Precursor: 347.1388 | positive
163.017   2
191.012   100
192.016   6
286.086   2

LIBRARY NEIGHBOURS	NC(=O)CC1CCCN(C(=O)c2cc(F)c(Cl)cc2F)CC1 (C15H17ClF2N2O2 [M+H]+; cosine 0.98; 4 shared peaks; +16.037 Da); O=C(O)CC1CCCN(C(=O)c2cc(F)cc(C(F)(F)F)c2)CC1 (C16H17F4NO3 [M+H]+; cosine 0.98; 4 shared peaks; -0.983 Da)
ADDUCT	[M+H]+
NEUTRAL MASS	346.1304
FORMULA	C16H18F4N2O2
SMILES	NC(=O)CC1CCCN(C(=O)c2c(F)cccc2C(F)(F)F)CC1
NAME	2-{1-[2-fluoro-6-(trifluoromethyl)benzoyl]azepan-4-yl}acetamide
INSTRUMENT	Bruker timsTOF Pro 2
COLLISION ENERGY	40 eV
CCS	166.0
